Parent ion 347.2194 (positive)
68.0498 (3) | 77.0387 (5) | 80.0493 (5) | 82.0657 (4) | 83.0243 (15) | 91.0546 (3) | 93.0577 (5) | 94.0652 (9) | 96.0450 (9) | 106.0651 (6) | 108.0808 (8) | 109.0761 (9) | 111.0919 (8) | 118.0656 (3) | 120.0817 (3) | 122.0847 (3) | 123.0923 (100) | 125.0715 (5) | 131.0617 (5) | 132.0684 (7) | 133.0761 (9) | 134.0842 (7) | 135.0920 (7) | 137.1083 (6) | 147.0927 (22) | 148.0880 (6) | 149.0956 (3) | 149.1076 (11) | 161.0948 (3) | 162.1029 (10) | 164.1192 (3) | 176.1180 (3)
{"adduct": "[M+H]+", "formula": "C17H26N6O2", "fragments": "162.1029 C9H12N3+; 149.1076 C9H13N2+; 147.0927 C9H11N2+; 123.0923 C7H11N2+; 83.0243 C3H3N2O+", "smiles": "Cc1noc(CCCNC2CC(=O)N(C)C2c2c(C)nn(C)c2C)n1", "instrument": "Bruker timsTOF Pro 2", "collision_energy": "60 eV", "ccs": "183.1"}
